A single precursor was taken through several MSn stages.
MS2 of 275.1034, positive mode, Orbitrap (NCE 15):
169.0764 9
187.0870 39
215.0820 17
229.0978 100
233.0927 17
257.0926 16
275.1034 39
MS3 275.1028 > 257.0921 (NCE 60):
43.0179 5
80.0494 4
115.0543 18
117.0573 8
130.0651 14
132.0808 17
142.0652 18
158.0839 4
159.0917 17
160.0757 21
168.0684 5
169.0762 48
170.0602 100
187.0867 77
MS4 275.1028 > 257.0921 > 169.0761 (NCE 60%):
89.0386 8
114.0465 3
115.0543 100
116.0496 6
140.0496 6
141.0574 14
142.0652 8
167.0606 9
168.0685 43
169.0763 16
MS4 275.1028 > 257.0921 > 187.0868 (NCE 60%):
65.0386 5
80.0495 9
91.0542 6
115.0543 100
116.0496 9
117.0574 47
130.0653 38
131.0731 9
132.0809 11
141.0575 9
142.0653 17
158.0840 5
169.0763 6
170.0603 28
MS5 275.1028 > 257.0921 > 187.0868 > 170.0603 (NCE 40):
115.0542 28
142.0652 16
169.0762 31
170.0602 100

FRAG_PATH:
C14H15N2O4+ -(H2O)-> C14H13N2O3+ -(C3H4O3)-> C11H9N2+
C14H15N2O4+ -(H2O)-> C14H13N2O3+ -(C3H2O2)-> C11H11N2O+ -(H3N)-> C11H8NO+
adduct	[M+H]+
formula	C14H14N2O4
smiles	O=C(C)NC(Cc1c[nH]c2ccccc(=O)c12)C(=O)O
